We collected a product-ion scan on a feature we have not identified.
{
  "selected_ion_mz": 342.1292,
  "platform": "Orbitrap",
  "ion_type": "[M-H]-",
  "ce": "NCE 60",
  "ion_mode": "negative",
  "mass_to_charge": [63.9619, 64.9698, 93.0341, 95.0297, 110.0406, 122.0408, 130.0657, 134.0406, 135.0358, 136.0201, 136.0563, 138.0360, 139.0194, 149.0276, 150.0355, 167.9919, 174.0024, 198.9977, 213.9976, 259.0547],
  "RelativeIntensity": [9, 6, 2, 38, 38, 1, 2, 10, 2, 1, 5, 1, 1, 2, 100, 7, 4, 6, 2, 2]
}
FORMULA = C15H22FN3O3S
SMILES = CC1CC(NS(=O)(=O)c2cc(F)ccc2NCC(=O)N(C)C)C1
